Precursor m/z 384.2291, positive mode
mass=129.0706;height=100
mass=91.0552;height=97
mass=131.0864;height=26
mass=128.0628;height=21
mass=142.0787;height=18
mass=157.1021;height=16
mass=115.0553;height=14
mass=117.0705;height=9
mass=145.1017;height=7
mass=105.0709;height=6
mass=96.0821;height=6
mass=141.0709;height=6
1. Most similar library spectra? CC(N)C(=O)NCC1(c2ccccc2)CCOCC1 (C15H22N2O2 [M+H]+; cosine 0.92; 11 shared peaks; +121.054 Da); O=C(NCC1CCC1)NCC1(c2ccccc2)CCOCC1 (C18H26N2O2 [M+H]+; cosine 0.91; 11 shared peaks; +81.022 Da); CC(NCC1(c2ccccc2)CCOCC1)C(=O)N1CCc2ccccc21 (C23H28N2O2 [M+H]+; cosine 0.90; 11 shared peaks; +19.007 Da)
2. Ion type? [M+H]+
3. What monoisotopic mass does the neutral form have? 383.2209
4. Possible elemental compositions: C22H29N3O3 (+2.4 ppm), C16H30N7O2P (+5.1 ppm), C15H34FN5OS2 (+7.7 ppm); 48 CHNOPSFCl formulas within 10 ppm
5. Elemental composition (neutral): C22H29N3O3
6. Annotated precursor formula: C22H30N3O3+
7. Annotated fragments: 142.0787 C11H10+; 131.0864 C10H11+; 129.0706 C10H9+; 128.0628 C10H8+; 91.0552 C7H7+
8. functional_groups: amide, alcohol, benzene ring, imidazole
9. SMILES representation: O=C(NC1CC(Cn2ccnc2)CC1O)C1(Cc2ccccc2)CCOCC1
10. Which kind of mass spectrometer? Bruker timsTOF Pro 2
11. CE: 60 eV
12. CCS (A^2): 196.2
